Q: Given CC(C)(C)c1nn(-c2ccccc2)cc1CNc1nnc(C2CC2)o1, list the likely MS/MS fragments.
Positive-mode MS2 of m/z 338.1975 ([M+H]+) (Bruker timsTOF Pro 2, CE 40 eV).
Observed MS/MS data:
strong (>30%): 84.081 157.077 [C10H9N2+]
medium (5-30%): 153.070 185.071 127.054 268.147
weak (<5%): 130.066 173.108 138.049 185.084 158.076 159.080
CCS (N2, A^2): 175.8
